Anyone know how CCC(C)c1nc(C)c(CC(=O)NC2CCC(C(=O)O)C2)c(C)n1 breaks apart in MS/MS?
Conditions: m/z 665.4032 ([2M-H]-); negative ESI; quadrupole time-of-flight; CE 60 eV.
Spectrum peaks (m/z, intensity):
strong (>30%): 128.0718 203.1191
medium (5-30%): 154.0510 177.1384 332.1974
CCS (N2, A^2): 273.2
